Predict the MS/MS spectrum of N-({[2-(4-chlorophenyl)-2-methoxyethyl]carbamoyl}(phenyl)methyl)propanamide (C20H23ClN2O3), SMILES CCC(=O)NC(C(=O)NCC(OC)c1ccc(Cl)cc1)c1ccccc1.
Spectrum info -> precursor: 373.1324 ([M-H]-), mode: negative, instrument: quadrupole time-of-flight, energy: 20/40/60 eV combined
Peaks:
162.0919 100 C10H12NO-
373.1340 28 C20H22ClN2O3-
341.1065 6 C19H18ClN2O2-
317.1069 4 C17H18ClN2O2-
104.0506 2 C7H6N-
Collision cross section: 195.1
